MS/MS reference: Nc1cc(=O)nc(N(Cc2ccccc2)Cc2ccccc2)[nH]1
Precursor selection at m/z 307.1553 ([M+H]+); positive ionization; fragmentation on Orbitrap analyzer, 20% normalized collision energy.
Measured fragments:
abundant, > 30 %: 91.0537 [C7H7+]	307.1553 [C18H19N4O+]
less abundant, 5–30 %: 215.0924 [C11H11N4O+]
low abundance, ≤ 5 %: 139.0608 [C5H7N4O+]	181.1007 [C14H13+]
